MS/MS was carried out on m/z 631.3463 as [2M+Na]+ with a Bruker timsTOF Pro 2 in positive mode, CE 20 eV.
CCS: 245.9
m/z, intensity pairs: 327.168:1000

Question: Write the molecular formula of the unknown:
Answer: C17H24N2O3
